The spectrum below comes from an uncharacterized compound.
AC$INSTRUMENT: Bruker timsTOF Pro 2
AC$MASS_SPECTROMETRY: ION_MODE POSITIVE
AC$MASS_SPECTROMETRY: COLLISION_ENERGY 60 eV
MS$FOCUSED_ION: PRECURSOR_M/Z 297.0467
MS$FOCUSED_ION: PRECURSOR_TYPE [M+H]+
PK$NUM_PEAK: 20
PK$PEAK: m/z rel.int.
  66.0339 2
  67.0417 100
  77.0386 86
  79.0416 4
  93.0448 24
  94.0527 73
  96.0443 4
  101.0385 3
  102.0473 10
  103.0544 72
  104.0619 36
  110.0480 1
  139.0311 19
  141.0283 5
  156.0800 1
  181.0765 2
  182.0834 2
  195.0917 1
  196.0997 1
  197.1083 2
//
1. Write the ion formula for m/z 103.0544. C8H7+
2. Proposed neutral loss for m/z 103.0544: C5H7ClN2O2S
3. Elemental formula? C13H13ClN2O2S
4. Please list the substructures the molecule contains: aniline nitrogen, sulfonamide, benzene ring, pyridine, aryl chloride
5. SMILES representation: Cc1cc(S(=O)(=O)Nc2ccncc2)c(C)cc1Cl
